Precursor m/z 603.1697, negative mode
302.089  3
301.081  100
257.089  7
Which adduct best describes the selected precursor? [2M-H]-. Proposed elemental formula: C13H13F3N2O3. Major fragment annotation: 301.081 C13H12F3N2O3-. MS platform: Bruker timsTOF Pro 2. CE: 20 eV. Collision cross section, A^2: 220.6.
